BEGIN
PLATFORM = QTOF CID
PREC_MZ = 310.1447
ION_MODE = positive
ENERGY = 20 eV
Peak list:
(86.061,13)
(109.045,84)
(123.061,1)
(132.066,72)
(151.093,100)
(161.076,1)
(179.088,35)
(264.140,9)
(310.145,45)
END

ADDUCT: [M+H]+
FORMULA: C16H20FNO4
SMILES: CC(CCc1ccccc1F)C(=O)N1CCOC(C(=O)O)C1
NAME: 4-[4-(2-fluorophenyl)-2-methylbutanoyl]morpholine-2-carboxylic acid
